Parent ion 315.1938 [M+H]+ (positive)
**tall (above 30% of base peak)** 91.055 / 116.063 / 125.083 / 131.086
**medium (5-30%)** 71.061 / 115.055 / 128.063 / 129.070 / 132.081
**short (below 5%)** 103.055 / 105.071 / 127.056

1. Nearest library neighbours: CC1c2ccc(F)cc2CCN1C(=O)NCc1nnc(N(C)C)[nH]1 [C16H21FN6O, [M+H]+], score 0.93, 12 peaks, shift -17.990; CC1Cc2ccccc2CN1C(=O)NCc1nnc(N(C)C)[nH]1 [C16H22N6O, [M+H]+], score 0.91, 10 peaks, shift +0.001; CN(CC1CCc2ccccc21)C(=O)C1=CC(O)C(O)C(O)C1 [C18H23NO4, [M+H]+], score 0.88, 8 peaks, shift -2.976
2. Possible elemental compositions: C8H24ClFN10 (+2.3 ppm), C16H22N6O (+3.2 ppm), C18H28F2S (-4.6 ppm), C21H24F2 (+6.1 ppm); 22 CHNOPSFCl formulas within 10 ppm
3. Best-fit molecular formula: C16H22N6O
4. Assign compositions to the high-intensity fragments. 131.086 C10H11+; 129.070 C10H9+; 128.063 C10H8+; 125.083 C5H9N4+; 116.063 C9H8+; 115.055 C9H7+; 91.055 C7H7+; 71.061 C3H7N2+
5. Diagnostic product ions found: 91.055 = benzyl/tropylium
6. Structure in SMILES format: CC1c2ccccc2CCN1C(=O)NCc1nnc(N(C)C)[nH]1
7. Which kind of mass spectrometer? Bruker timsTOF Pro 2
8. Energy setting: 60 eV
9. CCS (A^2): 179.7
